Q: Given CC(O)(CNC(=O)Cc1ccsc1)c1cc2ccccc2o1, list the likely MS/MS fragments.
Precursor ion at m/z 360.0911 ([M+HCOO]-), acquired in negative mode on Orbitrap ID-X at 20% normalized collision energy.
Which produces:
44.998 100
196.043 65 C9H10NO2S-
314.085 37 C17H16NO3S-
